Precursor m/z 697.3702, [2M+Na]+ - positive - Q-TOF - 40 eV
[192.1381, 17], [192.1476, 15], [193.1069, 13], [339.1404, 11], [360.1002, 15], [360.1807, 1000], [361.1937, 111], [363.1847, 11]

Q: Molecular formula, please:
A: C19H23N5O
Q: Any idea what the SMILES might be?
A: Cc1cnn(CC2CCCN2C(C)c2nnc(-c3ccccc3)o2)c1
